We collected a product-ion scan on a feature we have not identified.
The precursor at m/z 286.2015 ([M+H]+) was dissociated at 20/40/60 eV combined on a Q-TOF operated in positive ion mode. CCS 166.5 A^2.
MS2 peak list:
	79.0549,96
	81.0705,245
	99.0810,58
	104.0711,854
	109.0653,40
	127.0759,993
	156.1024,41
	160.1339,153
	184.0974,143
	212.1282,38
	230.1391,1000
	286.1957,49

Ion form [M+H]+; neutral M computed as 286.2015 - 1.0073 = 285.1942.
Even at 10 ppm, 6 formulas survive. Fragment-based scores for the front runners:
C15H27NO4 +0.8 ppm, 100%
C8H24FN7O3 +6.2 ppm, 32%
C13H24FN5O -7.9 ppm, 12%
C13H26F3NO2 +9.3 ppm, 28%
Assigned: C15H27NO4; ppm error +0.8; rings + double bonds 3.
Identify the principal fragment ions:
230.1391 C11H20NO4+, loss of butene (C4H8)
184.0974 C9H14NO3+, loss of C6H14O
160.1339 C8H18NO2+, loss of C7H10O2
156.1024 C8H14NO2+, loss of C7H14O2
127.0759 C7H11O2+, loss of C8H17NO2
104.0711 C4H10NO2+, loss of C11H18O2
99.0810 C6H11O+, loss of C9H17NO3
81.0705 C6H9+, loss of C9H19NO4
79.0549 C6H7+, loss of C9H21NO4
Cleaved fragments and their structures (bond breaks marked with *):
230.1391 *N(CC(=O)OCC)C(=O)C1CCOC(C)C1
184.0974 *C(=O)N(CC(=O)OCC)C(C)(C)C
160.1339 *N(CC(=O)OCC)C(C)(C)C
156.1024 *N(CC(=O)OCC)C(C)(C)C
Best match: ethyl 2-[N-tert-butyl-1-(2-methyloxan-4-yl)formamido]acetate (C15H27NO4), SMILES CCOC(=O)CN(C(=O)C1CCOC(C)C1)C(C)(C)C
